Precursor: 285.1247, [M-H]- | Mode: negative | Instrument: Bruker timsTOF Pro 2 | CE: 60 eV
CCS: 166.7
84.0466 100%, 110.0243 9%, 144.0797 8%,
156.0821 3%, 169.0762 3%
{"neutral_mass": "286.1317", "formula": "C16H18N2O3", "smiles": "Cc1ccc2c(CCNC(=O)C3CC3C(=O)O)c[nH]c2c1"}
